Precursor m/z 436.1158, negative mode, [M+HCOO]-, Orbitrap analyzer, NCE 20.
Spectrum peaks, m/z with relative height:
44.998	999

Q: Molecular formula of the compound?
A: C16H20F3N3O3S
Q: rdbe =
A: 7
Q: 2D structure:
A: O=C(NC1CCN(C(=O)CC(F)(F)F)CC1)c1csc(C2CCCO2)n1
